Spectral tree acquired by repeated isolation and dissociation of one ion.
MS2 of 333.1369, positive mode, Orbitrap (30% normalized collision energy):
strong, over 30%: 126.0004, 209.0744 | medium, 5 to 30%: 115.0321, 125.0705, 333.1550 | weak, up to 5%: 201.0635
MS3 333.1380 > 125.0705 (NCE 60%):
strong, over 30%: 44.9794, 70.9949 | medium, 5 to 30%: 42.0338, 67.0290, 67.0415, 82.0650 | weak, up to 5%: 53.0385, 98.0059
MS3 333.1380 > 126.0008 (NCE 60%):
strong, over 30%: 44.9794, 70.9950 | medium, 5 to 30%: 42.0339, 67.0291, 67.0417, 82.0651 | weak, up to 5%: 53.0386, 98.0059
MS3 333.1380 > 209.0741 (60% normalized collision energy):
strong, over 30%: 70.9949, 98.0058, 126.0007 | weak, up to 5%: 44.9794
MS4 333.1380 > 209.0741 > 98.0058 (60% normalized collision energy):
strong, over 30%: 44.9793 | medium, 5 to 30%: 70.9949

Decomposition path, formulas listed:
C16H21N4O2S+ -(C10H12N2OS)-> C6H9N2O+
C16H21N4O2S+ -(C11H17N3O)-> C5H4NOS+
C16H21N4O2S+ -(C6H8N2O)-> C10H13N2OS+ -(C6H9NO)-> C4H4NS+
1. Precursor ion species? [M+H]+
2. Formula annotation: C16H20N4O2S
3. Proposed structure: Cc1cc(C)nc(OC2CCCN(C(=O)c3scnc3C)C2)n1
